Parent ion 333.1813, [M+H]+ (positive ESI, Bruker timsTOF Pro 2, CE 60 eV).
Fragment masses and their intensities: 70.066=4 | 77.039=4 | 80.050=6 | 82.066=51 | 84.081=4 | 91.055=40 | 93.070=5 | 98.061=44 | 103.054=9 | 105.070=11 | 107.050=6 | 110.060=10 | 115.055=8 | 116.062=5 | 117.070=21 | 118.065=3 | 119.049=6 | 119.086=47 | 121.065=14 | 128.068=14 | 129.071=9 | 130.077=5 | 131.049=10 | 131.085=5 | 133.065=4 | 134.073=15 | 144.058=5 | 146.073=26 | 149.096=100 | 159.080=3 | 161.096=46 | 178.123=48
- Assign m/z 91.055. C7H7+
- Which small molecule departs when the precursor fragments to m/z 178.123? C7H9NO3
- Which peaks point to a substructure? 91.055 = benzyl/tropylium
- Provide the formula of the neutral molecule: C18H24N2O4
- SMILES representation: COc1cccc2c1CCN(C(=O)C1CCC(C(=O)O)NC1)CC2
